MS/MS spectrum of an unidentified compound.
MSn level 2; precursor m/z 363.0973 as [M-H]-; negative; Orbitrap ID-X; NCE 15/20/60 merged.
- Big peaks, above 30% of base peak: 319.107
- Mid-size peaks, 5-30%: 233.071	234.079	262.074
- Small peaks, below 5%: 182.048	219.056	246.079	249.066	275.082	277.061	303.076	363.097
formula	C20H16N2O5
smiles	CCC1(O)C(=O)OCc2c1cc1n(c2=O)Cc2cc3cc(O)ccc3nc2-1
name	10-Hydroxycamptothecin
